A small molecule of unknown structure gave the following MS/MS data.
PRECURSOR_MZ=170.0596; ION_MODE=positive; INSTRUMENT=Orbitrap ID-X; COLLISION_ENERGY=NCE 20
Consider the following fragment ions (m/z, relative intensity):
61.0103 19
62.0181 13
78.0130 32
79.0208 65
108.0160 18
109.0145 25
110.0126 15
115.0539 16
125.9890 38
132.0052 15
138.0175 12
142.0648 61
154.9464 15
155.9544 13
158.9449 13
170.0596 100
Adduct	[M+H-H2O]+
Neutral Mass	187.0633
Precursor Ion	C11H8NO+
Fragments	142.0648 C10H8N+
Neutral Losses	CO (carbon monoxide) to 142.0648
Formula	C11H9NO2
Rdbe	8
Groups	carboxylic acid, benzene ring, pyridine
Smiles	Cc1c(C(=O)O)cnc2ccccc12
